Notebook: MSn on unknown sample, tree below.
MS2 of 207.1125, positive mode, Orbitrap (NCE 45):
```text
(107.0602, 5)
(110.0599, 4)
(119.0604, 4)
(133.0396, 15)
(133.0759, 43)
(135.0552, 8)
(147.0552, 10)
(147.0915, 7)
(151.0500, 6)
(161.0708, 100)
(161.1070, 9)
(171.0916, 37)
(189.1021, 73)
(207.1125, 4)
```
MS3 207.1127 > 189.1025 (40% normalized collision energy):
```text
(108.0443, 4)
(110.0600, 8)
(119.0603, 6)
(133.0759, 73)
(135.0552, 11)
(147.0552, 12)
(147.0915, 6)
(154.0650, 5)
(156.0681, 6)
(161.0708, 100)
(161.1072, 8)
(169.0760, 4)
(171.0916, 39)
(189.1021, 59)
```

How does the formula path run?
C11H15N2O2+ -(H2O)-> C11H13N2O+
PRECURSOR_TYPE:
[M+H]+
Formula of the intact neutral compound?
C11H14N2O2
Structure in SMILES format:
C1CCCN(c2ncccc2C(=O)O)C1
What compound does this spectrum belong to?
2-Piperidinonicotinic acid
